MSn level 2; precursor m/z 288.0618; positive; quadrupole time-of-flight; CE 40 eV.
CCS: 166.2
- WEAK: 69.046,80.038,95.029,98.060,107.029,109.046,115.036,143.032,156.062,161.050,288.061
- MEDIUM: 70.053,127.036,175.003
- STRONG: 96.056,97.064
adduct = [M+H]+
formula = C11H11F2N3O2S
groups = sulfonamide, benzene ring, pyrazole, aryl fluoride
smiles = Cc1cc(F)c(S(=O)(=O)Nc2c[nH]nc2C)cc1F
